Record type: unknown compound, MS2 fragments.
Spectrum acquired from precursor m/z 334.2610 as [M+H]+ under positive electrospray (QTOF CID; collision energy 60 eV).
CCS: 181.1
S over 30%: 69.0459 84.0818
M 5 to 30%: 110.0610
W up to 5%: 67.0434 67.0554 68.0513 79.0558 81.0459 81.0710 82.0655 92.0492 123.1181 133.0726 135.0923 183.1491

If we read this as [M+H]+, the neutral should be 334.2610 - 1.0073 = 333.2537 Da.
How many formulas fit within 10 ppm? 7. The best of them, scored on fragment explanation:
C15H32FN5O2 -0.8 ppm, 99%
C16H36N3O2P -2.4 ppm, 87%
C18H31N5O +2.6 ppm, 99%
Tie-break: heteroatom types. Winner C18H31N5O (+2.6 ppm, RDBE 6); runner-up C15H32FN5O2 needs more element kinds.
Top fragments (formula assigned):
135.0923 C8H11N2+, loss of C10H21N3O
110.0610 C6H8NO+, loss of C12H24N4
84.0818 C5H10N+, loss of C13H22N4O; tetrahydropyridinium (piperidine type)
82.0655 C5H8N+, loss of C13H24N4O
81.0710 C6H9+, loss of C12H23N5O
69.0459 C3H5N2+, loss of C15H27N3O
67.0434 C4H5N+, loss of C14H27N4O
Substructures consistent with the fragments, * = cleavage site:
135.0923 *CCCCC(*)c1ncc[nH]1
110.0610 *C(=O)N1CCCCC1*
84.0818 *C1CCCCN1*
82.0655 *C1CCCCN1*
Identified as 2-(1H-imidazol-2-yl)-N-(2,2,6,6-tetramethylpiperidin-4-yl)piperidine-1-carboxamide (C18H31N5O); SMILES: CC1(C)CC(NC(=O)N2CCCCC2c2ncc[nH]2)CC(C)(C)N1
